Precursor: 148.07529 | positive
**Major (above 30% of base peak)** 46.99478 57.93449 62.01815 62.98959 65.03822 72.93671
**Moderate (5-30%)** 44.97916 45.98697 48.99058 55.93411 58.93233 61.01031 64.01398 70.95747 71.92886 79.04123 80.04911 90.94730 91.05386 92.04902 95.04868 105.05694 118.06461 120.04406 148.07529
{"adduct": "[M+H-H2O]+", "formula": "C9H11NO2", "smiles": "O=C(O)c1ccn2c1CCCC2", "instrument": "Orbitrap ID-X", "collision_energy": "NCE 60"}
